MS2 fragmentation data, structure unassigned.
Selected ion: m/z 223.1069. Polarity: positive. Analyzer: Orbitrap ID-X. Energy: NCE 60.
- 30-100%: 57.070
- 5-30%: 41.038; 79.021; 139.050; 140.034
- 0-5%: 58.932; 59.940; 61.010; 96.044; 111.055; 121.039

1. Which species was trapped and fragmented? [M+H]+
2. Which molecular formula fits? C11H14N2O3
3. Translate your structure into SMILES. CC(C)(C)C(=O)Nc1ccc(C(=O)O)cn1
